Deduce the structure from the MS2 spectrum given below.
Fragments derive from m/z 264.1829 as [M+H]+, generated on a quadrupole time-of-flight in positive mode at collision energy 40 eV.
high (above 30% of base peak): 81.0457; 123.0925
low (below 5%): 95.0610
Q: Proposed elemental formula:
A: C13H21N5O
Q: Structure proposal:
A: CCCn1cc(CNc2nnc(C(C)(C)C)o2)cn1
